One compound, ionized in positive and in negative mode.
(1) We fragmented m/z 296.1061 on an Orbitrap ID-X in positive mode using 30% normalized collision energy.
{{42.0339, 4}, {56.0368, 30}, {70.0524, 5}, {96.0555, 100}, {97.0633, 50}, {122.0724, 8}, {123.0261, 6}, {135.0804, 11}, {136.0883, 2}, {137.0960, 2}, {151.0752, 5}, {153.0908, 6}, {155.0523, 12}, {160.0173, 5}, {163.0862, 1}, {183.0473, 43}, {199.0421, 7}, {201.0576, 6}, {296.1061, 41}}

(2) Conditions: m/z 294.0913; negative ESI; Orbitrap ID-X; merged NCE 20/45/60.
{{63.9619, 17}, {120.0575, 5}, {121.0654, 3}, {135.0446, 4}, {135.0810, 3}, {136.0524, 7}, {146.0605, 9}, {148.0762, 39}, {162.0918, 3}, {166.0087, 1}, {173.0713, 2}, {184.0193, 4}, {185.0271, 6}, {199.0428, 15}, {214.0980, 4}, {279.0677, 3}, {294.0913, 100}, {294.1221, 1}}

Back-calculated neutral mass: 295.0988 from 296.1061 as [M+H]+; 295.0986 from 294.0913 as [M-H]-.
1. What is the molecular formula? C13H17N3O3S
2. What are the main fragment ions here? from the [M-H]- precursor, 199.0428 C9H11O3S-, 185.0271 C8H9O3S-, 135.0810 C9H11O-, 63.9619 O2S-
3. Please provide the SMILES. COc1cc(C)c(S(=O)(=O)Nc2cn[nH]c2C)cc1C
